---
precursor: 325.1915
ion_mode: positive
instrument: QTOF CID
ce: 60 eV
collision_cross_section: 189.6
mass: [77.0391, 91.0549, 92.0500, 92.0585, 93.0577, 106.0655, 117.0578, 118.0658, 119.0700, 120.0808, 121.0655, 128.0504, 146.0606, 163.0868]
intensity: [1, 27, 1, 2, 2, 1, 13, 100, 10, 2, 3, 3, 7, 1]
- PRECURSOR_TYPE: [M+H]+
- Neutral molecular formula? C20H24N2O2
- Candidate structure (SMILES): c1cncc(C2CC2C(=O)NC(C)(C)Cc2ccccc2OC)c1
